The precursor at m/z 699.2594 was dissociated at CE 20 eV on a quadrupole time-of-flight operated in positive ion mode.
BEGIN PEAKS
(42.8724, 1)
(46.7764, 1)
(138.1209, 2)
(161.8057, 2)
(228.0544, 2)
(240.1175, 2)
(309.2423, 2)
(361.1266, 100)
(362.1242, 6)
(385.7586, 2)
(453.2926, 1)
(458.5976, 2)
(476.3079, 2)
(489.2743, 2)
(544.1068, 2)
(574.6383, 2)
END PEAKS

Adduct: [2M+Na]+. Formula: C16H17F3N4O. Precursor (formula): C32H34F6N8NaO2+. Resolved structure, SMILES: Cn1ccnc1C1CCCN(C(=O)c2ncccc2C(F)(F)F)C1.
